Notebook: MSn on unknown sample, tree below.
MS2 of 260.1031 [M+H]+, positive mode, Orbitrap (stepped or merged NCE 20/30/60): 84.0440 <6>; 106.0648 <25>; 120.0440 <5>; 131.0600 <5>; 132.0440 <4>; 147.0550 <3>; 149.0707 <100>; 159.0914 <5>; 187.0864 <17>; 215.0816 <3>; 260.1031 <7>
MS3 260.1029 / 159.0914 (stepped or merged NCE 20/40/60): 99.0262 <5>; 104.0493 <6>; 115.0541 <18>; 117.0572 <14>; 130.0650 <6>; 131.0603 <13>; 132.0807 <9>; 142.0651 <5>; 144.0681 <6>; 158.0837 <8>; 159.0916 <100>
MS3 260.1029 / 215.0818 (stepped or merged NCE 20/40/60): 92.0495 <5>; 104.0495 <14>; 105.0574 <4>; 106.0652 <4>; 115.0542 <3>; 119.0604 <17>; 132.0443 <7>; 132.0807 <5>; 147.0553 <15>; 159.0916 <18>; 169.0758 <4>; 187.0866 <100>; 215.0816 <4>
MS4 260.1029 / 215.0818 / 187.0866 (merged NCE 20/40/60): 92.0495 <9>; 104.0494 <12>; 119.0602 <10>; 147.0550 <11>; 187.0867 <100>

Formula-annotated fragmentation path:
C13H14N3O3+, minus C3H3NO3 gives C10H11N2+
C13H14N3O3+, minus CH3NO gives C12H11N2O2+, minus CO gives C11H11N2O+
Question: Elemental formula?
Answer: C13H13N3O3
Question: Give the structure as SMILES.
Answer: Nc1ccc2c(c1)C(=O)N(C1CCC(=O)NC1=O)C2
